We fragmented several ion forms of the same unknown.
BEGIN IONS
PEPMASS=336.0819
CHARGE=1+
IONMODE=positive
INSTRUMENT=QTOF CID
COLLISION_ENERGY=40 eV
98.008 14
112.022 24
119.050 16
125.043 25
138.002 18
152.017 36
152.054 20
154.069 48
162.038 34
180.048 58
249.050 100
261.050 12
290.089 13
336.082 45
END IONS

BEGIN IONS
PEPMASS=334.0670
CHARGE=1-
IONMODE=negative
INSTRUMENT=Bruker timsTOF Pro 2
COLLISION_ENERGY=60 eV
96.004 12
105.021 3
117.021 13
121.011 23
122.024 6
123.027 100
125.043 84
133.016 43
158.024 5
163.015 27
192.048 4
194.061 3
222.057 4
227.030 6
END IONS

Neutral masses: 335.0746 from 336.0819 as [M+H]+, 335.0743 from 334.0670 as [M-H]-.
Based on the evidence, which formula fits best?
C15H14FN3O3S
Product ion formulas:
from the [M+H]+ precursor, 290.089 C15H15FN2OS+, 261.050 C13H10FN2OS+, 249.050 C12H10FN2OS+
Structure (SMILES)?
C(=O)(Nc1cc([N+](=O)[O-])ccc1F)c1scnc1C1CCCC1
